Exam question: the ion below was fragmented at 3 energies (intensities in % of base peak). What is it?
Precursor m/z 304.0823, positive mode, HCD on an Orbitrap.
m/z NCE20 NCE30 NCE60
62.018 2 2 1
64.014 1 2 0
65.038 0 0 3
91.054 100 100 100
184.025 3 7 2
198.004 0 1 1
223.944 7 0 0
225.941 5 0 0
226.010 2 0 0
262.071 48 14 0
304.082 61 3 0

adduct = [M+H]+
fragments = 262.071 C14H16NS2+, 91.054 C7H7+
formula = C16H17NOS2
smiles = CSc1cc(C)n(Cc2ccccc2)c(=S)c1C(C)=O
name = 1-[1-benzyl-6-methyl-4-(methylsulfanyl)-2-thioxo-1,2-dihydro-3-pyridinyl]ethanone
